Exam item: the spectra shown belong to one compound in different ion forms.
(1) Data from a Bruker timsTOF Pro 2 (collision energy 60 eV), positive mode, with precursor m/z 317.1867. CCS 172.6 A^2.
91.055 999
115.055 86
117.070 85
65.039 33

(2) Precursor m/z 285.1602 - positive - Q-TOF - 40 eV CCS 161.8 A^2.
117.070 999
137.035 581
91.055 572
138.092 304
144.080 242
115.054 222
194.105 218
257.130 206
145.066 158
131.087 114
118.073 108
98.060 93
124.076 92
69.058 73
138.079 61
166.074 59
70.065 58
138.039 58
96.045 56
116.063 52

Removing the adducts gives 316.1794 from 317.1867 as [M+H]+, 316.1791 from 285.1602 as [M+H-CH3OH]+.
Predicted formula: C18H24N2O3. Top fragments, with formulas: from the [M+H]+ precursor, 117.070 C9H9+; 115.055 C9H7+; 91.055 C7H7+; 65.039 C5H5+. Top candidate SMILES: COC(=O)N1CCC(NC(=O)C2(Cc3ccccc3)CCC2)C1.
